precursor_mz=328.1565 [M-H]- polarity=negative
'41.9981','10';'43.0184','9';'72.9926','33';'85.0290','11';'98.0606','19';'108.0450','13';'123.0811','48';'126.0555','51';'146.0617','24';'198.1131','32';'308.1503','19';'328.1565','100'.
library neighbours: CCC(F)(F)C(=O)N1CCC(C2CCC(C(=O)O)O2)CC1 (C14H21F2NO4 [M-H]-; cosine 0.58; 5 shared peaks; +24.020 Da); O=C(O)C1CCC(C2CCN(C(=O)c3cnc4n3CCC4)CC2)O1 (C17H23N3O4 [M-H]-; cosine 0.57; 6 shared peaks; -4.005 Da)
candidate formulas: C16H24FNO5 (-0.2 ppm), C11H25ClFN5O3 (+2.4 ppm), C10H25FN5O4P (+2.9 ppm), C13H25F2NO6 (-3.7 ppm), C17H20FN5O (-4.3 ppm); 18 CHNOPSFCl formulas within 5 ppm
formula: C16H24FNO5
fragments: 126.0555 C6H8NO2-, 123.0811 C8H11O-, 72.9926 C2HO3-
groups: carboxylic acid; amide; piperidine
smiles: O=C(O)C1CCC(C2CCN(C(=O)C3(F)CCOCC3)CC2)O1
instrument: Orbitrap ID-X
collision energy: NCE 45
